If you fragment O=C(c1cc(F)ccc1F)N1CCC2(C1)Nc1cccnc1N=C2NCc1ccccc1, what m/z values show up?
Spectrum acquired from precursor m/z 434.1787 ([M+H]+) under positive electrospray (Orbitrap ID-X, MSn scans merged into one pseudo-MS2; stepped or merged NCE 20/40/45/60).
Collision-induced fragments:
# m/z (Th)	RA [%]	ion
63.0228	5	C5H3+
65.0384	22
91.0539	100	C7H7+
141.0144	9	C7H3F2O+
141.0256	4
146.0710	3	C8H8N3+
160.0741	2	C8H8N4+
160.0867	19	C9H10N3+
170.0711	4	C10H8N3+
185.0820	6	C10H9N4+
186.0899	6	C10H10N4+
187.0977	3	C10H11N4+
263.1289	5	C16H15N4+
317.1207	2
327.1049	7	C17H13F2N4O+
434.1779	85	C24H22F2N5O+
